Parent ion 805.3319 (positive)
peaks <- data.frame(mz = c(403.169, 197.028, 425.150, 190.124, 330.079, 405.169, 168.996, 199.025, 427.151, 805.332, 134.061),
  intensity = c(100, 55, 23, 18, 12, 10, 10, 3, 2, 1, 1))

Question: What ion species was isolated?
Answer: [2M+H]+
Question: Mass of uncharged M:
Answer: 402.1613
Question: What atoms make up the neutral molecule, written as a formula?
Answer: C21H26N2O4S
Question: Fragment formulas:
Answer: 330.079 C17H16NO4S+, 197.028 C9H9O3S+, 190.124 C12H16NO+, 168.996 C7H5O3S+
Question: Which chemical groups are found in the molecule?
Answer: amide; sulfone; benzene ring
Question: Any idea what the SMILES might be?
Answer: CCC(C)NC(=O)c1ccc(CNC(=O)c2ccccc2S(=O)(=O)CC)cc1
Question: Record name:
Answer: N-(butan-2-yl)-4-({[2-(ethanesulfonyl)phenyl]formamido}methyl)benzamide
Question: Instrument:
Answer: Bruker timsTOF Pro 2
Question: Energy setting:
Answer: 20/40/60 eV combined
Question: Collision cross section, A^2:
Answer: 273.8
